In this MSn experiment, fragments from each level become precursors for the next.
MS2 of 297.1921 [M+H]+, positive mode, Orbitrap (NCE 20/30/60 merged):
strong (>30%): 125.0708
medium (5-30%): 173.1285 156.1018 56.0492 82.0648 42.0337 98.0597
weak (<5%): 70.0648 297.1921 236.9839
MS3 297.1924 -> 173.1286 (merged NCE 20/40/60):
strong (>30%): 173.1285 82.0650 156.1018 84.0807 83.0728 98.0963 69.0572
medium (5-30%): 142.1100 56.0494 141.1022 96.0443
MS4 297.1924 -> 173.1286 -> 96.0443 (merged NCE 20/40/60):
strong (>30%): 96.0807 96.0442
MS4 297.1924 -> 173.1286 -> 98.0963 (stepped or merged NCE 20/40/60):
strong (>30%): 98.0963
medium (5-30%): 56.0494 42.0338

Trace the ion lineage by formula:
C14H25N4O3+ -(C6H8N2O)-> C8H17N2O2+ -(C3H11NO)-> C5H6NO+
C14H25N4O3+ -(C6H8N2O)-> C8H17N2O2+ -(C2H5NO2)-> C6H12N+
- Top-ranked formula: C14H24N4O3
- Canonical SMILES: CON1CCC(CC(=O)NC(C)c2nn(C)cc2O)CC1
